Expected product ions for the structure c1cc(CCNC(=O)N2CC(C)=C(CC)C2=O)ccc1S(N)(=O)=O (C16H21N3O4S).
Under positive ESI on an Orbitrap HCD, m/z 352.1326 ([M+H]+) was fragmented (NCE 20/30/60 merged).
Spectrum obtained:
MZ	relative abundance
55.054	0.10
79.054	0.03
81.070	0.14
83.085	0.03
97.052	0.04
98.060	0.05
98.096	0.03
103.054	0.09
108.080	0.07
109.065	0.12
121.065	0.03
124.076	0.06
126.091	1.00
131.060	0.05
152.071	0.03
167.016	0.11
170.081	0.10
181.097	0.13
335.106	0.07
352.132	0.08
